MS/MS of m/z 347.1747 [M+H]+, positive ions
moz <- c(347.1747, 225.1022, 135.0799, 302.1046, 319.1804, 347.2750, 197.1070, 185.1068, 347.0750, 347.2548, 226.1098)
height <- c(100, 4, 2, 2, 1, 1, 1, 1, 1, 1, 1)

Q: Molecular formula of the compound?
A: C22H22N2O2
Q: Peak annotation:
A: 225.1022 C14H13N2O+
Q: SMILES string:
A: Cc1ccc(OCC(=O)Nc2ccc(Cc3ccncc3)cc2)cc1C
Q: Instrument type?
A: Orbitrap ID-X
Q: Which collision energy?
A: 20% (normalized)
